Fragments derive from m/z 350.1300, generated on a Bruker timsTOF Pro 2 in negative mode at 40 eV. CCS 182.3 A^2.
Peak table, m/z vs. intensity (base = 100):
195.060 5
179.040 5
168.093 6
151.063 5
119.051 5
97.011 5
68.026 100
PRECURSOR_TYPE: [M+HCOO]-
Neutral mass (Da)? 305.1310
Deduce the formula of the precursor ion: C15H20N5O3S-
Assigned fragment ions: 195.060 C9H11N2OS-, 151.063 C6H7N4O-, 97.011 C5H5S-, 68.026 C2H2N3-
Determine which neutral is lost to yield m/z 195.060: C6H9N3O2
Formula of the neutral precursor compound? C14H19N5OS
Degrees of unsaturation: 8
What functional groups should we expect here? urea, thiophene
Molecular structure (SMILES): CC(Cn1cncn1)NC(=O)NC1CCCc2sccc21
